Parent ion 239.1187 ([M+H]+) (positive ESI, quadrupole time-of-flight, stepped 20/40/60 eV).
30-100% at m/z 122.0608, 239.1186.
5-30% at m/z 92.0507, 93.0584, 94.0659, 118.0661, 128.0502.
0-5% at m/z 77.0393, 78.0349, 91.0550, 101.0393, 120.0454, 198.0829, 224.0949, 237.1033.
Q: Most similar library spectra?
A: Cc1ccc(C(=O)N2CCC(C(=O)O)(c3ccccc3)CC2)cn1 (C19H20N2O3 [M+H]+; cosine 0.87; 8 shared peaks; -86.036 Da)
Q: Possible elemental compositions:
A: C15H14N2O (+3.4 ppm), C10H14F4N2 (+8.9 ppm), C8H11FN8 (+9.9 ppm); 11 CHNOPSFCl formulas within 10 ppm
Q: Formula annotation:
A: C15H14N2O
Q: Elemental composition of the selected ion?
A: C15H15N2O+
Q: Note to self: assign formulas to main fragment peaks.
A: 122.0608 C7H8NO+; 94.0659 C6H8N+; 93.0584 C6H7N+
Q: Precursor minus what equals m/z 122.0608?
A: C8H7N
Q: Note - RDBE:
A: 10
Q: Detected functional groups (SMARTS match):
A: amide, benzene ring, pyridine
Q: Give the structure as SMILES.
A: Cc1ccc(C(=O)N2CCc3ccccc32)cn1
Q: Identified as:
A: 1-(6-methylpyridine-3-carbonyl)-2,3-dihydro-1H-indole
